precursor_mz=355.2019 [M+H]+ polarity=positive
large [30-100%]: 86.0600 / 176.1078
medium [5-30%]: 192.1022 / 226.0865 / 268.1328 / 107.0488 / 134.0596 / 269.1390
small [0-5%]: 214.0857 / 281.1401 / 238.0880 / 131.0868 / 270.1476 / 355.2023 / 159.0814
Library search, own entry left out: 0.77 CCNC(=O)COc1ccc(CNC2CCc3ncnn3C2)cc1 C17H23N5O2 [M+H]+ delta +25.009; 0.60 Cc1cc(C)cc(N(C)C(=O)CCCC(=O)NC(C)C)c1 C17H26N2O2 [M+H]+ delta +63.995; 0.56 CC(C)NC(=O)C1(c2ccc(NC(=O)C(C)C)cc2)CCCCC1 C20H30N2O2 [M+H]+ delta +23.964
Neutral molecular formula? C21H26N2O3
What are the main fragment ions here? 269.1390 C17H19NO2+; 268.1328 C17H18NO2+; 226.0865 C14H12NO2+; 192.1022 C11H14NO2+; 176.1078 C11H14NO+; 134.0596 C8H8NO+; 107.0488 C7H7O+; 86.0600 C4H8NO+
Give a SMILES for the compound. CCNC(=O)COc1ccc(CN2CC(C)(C)Oc3ccccc32)cc1
Instrument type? Bruker timsTOF Pro 2
Collision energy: 40 eV
CCS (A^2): 182.8
